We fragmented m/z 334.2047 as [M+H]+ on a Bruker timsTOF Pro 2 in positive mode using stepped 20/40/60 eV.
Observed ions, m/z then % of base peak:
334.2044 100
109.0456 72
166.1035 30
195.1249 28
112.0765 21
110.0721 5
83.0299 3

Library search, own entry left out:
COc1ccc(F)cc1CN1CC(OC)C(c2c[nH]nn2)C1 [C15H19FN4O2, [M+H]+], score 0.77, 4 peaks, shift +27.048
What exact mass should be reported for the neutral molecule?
333.1965
Suggest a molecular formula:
C17H24FN5O
Best-matching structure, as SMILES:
c1cc(CN(C)CCN2CCOC(c3nncn3C)C2)ccc1F
Name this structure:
[(4-fluorophenyl)methyl](methyl){2-[2-(4-methyl-4H-1,2,4-triazol-3-yl)morpholin-4-yl]ethyl}amine
